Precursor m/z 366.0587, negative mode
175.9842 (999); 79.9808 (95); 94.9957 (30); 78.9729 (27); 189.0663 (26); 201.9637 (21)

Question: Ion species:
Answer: [M-H]-
Question: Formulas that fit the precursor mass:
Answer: C15H17N3O4S2 (-0.2 ppm), C14H19ClFNO5S (+0.9 ppm), C13H17ClF2N3O3P (-1.2 ppm), C12H21ClF3NO2S2 (+1.5 ppm), C15H11F6NO3 (+4.5 ppm); 69 CHNOPSFCl formulas within 5 ppm
Question: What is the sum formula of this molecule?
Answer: C15H17N3O4S2
Question: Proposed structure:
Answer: c1(S(N)(=O)=O)ccc(CC(=O)Nc2ccc(C(=O)NCC)cc2)s1
Question: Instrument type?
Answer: Orbitrap ID-X
Question: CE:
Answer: NCE 20%
